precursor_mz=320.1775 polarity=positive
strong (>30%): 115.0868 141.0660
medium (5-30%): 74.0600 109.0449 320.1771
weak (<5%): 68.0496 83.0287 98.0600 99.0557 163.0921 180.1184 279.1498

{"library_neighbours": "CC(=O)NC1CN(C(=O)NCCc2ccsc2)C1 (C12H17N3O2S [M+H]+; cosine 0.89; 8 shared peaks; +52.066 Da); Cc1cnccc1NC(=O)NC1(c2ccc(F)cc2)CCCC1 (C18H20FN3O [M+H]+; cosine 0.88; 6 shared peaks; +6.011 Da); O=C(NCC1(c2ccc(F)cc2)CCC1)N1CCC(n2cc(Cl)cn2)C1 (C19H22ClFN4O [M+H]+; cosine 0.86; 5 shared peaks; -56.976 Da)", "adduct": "[M+H]+", "neutral_mass": "319.1696", "formula": "C17H22FN3O2", "fragments": "141.0660 C6H9N2O2+; 115.0868 C5H11N2O+; 109.0449 C7H6F+", "smiles": "CC(=O)NC1CN(C(=O)NCC2(c3ccc(F)cc3)CCC2)C1", "name": "3-acetamido-N-{[1-(4-fluorophenyl)cyclobutyl]methyl}azetidine-1-carboxamide", "instrument": "Bruker timsTOF Pro 2", "collision_energy": "20/40/60 eV combined", "ccs": "170.8"}
